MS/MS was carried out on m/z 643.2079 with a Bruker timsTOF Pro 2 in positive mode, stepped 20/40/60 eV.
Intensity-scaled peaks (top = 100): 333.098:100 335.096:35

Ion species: [2M+Na]+. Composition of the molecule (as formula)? C15H19ClN2O3.
